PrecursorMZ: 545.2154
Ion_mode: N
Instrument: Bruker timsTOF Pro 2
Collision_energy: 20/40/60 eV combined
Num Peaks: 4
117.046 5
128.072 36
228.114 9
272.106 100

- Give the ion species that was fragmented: [2M-H]-
- Give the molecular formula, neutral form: C14H15N3O3
- Canonical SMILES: O=C(O)C1CCCN(C(=O)c2c[nH]c3ncccc23)C1
